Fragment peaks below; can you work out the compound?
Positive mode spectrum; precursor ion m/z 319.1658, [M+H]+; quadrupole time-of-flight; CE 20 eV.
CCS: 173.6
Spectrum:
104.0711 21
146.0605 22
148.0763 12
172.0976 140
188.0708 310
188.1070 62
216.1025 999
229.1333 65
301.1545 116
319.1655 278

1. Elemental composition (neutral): C17H22N2O4
2. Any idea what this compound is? 3-[N-methyl-4-(2-oxo-1,2,3,4-tetrahydroquinolin-1-yl)butanamido]propanoic acid
3. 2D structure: CN(CCC(=O)O)C(=O)CCCN1C(=O)CCc2ccccc21
